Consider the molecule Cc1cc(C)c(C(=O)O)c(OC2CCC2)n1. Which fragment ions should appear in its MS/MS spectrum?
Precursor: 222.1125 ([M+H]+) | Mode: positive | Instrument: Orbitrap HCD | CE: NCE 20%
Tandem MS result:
(55.0540, 9)
(150.0546, 73)
(168.0652, 100)
